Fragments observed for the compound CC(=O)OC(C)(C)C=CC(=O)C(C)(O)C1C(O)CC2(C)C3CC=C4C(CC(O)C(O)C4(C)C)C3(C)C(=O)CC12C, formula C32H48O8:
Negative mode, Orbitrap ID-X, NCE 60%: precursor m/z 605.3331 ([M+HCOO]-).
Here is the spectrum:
above 30% of base peak: 44.9976, 59.0132. 5-30%: 85.0652. below 5%: 111.0808, 275.1643, 303.1582.
